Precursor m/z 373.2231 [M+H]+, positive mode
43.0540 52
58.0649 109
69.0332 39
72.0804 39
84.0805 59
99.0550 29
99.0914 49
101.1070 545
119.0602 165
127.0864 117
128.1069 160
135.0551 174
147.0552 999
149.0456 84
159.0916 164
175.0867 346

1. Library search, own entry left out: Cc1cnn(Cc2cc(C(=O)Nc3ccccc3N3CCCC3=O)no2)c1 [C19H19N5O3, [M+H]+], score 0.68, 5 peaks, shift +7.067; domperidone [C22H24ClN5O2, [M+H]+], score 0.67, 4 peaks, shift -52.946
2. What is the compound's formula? C20H28N4O3
3. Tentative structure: CC(C)C(=O)N1CCCN(C(=O)Nc2ccccc2N2CCCC2=O)CC1
4. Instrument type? Orbitrap ID-X
5. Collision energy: 60% (normalized)
